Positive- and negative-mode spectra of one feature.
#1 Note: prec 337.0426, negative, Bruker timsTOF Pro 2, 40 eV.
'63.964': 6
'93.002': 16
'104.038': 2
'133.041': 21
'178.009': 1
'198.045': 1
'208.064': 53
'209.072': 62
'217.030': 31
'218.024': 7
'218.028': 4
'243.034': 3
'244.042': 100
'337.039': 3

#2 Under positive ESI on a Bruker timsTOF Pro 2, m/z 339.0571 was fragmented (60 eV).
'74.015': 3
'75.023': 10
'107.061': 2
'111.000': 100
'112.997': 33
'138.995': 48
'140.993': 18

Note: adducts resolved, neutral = 338.0499 from 337.0426 as [M-H]-; 338.0498 from 339.0571 as [M+H]+.
What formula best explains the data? C15H15ClN2O3S. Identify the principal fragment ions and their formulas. from the [M+H]+ precursor, 138.995 C7H4ClO+, 111.000 C6H4Cl+, 75.023 C6H3+, 74.015 C6H2+. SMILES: c1ccc(C(=O)Nc2ccc(NS(=O)(=O)CC)cc2)cc1Cl. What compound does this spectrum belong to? 3-chloro-N-(4-ethanesulfonamidophenyl)benzamide.
